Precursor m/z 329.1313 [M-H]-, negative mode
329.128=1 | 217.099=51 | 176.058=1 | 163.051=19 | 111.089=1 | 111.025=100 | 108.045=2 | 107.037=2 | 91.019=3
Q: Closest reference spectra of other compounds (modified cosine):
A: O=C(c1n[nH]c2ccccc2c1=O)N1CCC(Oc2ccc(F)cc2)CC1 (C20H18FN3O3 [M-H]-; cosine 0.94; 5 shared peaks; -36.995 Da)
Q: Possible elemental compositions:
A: C18H19FN2O3 (+1.8 ppm), C15H23ClF4O (+3.7 ppm), C17H24ClFO3 (-3.7 ppm), C16H19ClN6 (+7.9 ppm); 60 CHNOPSFCl formulas within 10 ppm
Q: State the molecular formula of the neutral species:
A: C18H19FN2O3
Q: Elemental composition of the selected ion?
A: C18H18FN2O3-
Q: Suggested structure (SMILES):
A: c1ccc(F)c(OC2CCN(C(=O)c3c[nH]c(=O)cc3C)CC2)c1
Q: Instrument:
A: Bruker timsTOF Pro 2
Q: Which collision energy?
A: 40 eV
Q: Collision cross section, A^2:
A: 187.7
